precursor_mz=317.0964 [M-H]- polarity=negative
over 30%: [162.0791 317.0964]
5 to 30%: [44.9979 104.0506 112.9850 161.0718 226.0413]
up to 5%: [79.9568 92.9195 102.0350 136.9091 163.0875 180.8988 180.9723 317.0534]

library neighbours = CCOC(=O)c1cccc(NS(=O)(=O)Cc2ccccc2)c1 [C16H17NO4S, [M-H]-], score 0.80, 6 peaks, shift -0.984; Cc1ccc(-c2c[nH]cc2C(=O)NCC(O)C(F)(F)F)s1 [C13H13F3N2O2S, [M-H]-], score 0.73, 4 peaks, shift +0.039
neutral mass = 318.1038
candidate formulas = C16H18N2O3S (-0.4 ppm), C15H20ClFO4 (+0.8 ppm), C9H18N8OS2 (-2.6 ppm), C9H21ClFN4O3P (+4.1 ppm); 34 CHNOPSFCl formulas within 5 ppm
formula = C16H18N2O3S
fragments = 226.0413 C9H10N2O3S-; 162.0791 C9H10N2O-; 161.0718 C9H9N2O-; 104.0506 C7H6N-; 102.0350 C7H4N-
smiles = CNC(=O)Cc1ccc(NS(=O)(=O)Cc2ccccc2)cc1
instrument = Orbitrap ID-X, MSn scans merged into one pseudo-MS2
collision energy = NCE 20/40/45/60 merged
